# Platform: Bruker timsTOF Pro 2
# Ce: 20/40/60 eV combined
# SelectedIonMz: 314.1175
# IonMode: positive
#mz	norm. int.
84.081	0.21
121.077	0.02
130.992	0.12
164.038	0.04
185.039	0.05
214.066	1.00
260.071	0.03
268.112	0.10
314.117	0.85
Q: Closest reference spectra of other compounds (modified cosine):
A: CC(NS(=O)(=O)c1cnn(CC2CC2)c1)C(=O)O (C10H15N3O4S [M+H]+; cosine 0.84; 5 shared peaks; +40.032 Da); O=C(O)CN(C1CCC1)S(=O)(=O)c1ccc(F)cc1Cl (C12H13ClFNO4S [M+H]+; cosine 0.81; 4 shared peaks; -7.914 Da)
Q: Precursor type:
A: [M+H]+
Q: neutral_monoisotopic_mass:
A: 313.1096
Q: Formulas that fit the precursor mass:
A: C13H19N3O4S (+1.9 ppm), C11H24NO5PS (-3.4 ppm), C11H16FN7OS (-6.0 ppm), C9H19N3O9 (-6.1 ppm); 46 CHNOPSFCl formulas within 10 ppm
Q: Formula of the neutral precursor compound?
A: C13H19N3O4S
Q: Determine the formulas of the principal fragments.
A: 268.112 C12H18N3O2S+, 214.066 C8H12N3O2S+, 185.039 C7H9N2O2S+, 130.992 C3H3N2O2S+, 84.081 C5H10N+
Q: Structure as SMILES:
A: CC1(C(=O)O)CCCN1S(=O)(=O)c1cnn(C2CCC2)c1
